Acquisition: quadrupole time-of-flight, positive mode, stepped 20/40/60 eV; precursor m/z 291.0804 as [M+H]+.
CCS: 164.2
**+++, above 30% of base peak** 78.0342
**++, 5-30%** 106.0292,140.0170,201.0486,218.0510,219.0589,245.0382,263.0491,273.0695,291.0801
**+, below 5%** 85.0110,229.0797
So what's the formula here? C14H14N2O3S. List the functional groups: ester, amide, pyridine, thiophene. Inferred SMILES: CCOC(=O)c1sc(NC(=O)c2ccccn2)cc1C.
